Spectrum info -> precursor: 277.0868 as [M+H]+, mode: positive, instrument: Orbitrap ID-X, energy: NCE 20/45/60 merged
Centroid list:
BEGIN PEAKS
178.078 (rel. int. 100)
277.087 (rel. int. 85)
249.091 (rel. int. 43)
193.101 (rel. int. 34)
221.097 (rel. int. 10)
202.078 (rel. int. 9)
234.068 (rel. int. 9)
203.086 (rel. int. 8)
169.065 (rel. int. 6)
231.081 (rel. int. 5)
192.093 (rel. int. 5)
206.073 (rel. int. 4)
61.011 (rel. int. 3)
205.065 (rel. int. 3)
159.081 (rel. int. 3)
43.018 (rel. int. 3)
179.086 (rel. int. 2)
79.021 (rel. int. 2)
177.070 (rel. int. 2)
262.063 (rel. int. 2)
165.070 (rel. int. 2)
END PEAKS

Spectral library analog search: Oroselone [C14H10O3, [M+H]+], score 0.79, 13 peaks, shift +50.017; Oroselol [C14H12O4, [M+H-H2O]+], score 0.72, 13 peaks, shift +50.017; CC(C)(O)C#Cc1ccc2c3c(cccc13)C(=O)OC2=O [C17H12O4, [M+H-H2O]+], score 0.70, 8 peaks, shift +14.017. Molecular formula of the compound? C18H12O3. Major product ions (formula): 249.091 C17H13O2+, 221.097 C16H13O+, 202.078 C16H10+, 193.101 C15H13+, 178.078 C14H10+. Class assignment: Lipids and lipid-like molecules > Prenol lipids > Diterpenoids. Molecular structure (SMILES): Cc1coc2c1C(=O)C(=O)c1c-2ccc2c(C)cccc12. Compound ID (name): Tanshinone I. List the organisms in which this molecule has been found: Salvia miltiorrhiza, Salvia yunnanensis and 9 more.
